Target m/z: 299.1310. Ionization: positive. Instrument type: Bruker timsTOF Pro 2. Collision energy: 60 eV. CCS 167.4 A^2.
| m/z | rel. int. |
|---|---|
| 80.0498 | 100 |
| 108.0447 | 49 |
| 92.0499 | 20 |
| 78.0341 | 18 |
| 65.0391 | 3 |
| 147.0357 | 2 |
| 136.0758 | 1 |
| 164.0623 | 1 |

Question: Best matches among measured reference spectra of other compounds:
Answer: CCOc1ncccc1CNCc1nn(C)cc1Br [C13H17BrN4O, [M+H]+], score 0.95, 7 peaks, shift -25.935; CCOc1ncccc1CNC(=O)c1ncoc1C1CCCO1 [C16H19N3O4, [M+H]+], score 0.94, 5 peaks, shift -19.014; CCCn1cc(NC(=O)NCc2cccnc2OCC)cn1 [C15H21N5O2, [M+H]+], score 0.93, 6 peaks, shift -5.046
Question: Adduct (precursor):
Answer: [M+H]+
Question: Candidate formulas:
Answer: C13H24F2OS2 (+0.2 ppm), C16H15FN4O (+2.5 ppm), C12H20F2O6 (+3.1 ppm), C11H21F2N2O3P (-6.9 ppm), C13H21F3O2S (+7.7 ppm); 33 CHNOPSFCl formulas within 10 ppm
Question: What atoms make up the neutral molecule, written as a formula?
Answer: C16H15FN4O
Question: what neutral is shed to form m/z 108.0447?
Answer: C10H10FN3
Question: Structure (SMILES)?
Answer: c1ccc(F)c2ncnc(NCc3cccnc3OCC)c12
Question: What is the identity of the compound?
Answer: N-[(2-ethoxypyridin-3-yl)methyl]-8-fluoroquinazolin-4-amine
